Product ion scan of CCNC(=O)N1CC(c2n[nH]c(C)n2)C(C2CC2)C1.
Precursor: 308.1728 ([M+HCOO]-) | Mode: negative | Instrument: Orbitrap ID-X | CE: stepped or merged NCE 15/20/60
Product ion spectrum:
Strong, above 30% of base peak: 191.1296 262.1666 148.0873. Weak, below 5%: 44.9977.
